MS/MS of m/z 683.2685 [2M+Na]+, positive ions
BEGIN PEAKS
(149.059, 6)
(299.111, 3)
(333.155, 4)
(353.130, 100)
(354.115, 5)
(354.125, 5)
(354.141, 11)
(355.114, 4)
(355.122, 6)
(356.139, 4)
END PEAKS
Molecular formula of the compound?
C18H22N2O2S
Output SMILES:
CC(C)(C)c1nc(CC(=O)N2CCc3ccc(O)cc3C2)cs1
MS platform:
Bruker timsTOF Pro 2
Energy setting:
60 eV
CCS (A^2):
254.9
